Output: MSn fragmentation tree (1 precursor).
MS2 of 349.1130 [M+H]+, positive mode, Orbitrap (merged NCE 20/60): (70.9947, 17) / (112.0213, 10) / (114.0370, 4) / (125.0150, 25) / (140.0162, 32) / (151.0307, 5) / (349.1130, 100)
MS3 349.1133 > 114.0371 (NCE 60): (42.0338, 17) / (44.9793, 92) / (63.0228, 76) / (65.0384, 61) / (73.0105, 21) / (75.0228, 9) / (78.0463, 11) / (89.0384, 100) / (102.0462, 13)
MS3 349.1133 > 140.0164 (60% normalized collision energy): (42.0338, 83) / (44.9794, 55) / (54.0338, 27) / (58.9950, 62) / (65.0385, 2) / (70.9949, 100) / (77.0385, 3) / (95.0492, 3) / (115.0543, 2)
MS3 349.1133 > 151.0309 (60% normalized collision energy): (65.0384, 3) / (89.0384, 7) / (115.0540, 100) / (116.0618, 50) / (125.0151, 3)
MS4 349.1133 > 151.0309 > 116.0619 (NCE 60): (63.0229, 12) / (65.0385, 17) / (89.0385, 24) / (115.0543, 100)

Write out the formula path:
C18H22ClN2OS+ -(C13H14ClNO)-> C5H8NS+
C18H22ClN2OS+ -(C12H16ClN)-> C6H6NOS+
C18H22ClN2OS+ -(C9H14N2OS)-> C9H8Cl+ -(Cl)-> C9H8+
Deduce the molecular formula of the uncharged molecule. C18H21ClN2OS
Can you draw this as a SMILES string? Cc1nc(C)c(C(=O)N2CCCCC(c3ccc(Cl)cc3)C2)s1
